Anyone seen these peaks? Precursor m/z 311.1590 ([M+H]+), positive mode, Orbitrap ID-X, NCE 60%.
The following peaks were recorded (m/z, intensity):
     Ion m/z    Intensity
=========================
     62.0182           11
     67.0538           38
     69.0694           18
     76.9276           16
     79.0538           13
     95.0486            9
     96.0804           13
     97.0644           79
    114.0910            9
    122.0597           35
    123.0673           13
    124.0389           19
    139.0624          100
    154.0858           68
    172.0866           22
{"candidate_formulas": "C14H25F2O3P (+2.5 ppm), C15H22N2O5 (-3.7 ppm), C13H21F3N2O3 (+4.2 ppm), C11H18N8O3 (+5.0 ppm); 13 CHNOPSFCl formulas within 5 ppm", "formula": "C15H22N2O5", "fragments": "154.0858 C8H12NO2+, 139.0624 C7H9NO2+, 124.0389 C6H6NO2+, 123.0673 C7H9NO+, 122.0597 C7H8NO+, 97.0644 C6H9O+, 69.0694 C5H9+, 67.0538 C5H7+", "rdbe": "6", "smiles": "COc1ccc(NC(=O)NCC2(O)CCOCC2)c(OC)c1"}
